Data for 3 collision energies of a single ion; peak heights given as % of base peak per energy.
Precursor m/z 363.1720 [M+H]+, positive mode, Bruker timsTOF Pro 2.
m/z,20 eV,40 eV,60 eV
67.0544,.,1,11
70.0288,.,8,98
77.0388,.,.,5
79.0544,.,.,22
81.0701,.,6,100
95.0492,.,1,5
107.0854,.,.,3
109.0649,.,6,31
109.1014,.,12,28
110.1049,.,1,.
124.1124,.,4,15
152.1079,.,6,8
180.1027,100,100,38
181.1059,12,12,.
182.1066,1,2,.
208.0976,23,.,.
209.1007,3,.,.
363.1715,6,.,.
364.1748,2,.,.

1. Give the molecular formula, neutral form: C19H23FN2O4
2. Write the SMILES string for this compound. CCOc1cc(F)ccc1NC(=O)C(C)N1C(=O)C2CCCCC2C1=O
